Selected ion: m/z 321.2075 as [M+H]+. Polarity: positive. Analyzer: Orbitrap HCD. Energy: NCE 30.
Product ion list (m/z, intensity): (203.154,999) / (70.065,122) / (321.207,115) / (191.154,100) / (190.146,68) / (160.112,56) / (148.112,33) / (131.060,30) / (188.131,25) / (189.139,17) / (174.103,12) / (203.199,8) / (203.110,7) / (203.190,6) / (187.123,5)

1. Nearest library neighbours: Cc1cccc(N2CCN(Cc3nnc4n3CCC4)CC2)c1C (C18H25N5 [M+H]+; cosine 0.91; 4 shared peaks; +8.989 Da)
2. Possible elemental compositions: C20H24N4 (+0.4 ppm), C10H22F2N10 (+1.6 ppm), C17H25FN4O (-3.2 ppm), C19H28O4 (+4.6 ppm); 8 CHNOPSFCl formulas within 5 ppm
3. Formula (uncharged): C20H24N4
4. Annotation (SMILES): c1cc(C)c(C)cc1N1CCN(Cc2nc3ccccc3[nH]2)CC1
